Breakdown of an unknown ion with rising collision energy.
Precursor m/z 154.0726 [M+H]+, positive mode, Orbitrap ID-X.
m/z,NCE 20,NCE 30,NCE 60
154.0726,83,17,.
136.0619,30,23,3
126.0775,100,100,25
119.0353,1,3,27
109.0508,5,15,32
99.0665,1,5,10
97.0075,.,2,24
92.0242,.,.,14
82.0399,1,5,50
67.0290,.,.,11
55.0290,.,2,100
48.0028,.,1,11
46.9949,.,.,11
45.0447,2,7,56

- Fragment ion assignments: 136.0619 C5H6N5+; 126.0775 C4H8N5+; 119.0353 C5H3N4+; 109.0508 C4H5N4+; 92.0242 C4H2N3+
- Neutral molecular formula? C5H7N5O
- Any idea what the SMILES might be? c1(NC=O)c(N)ncnc1N
- Compound: FAPy-adenine
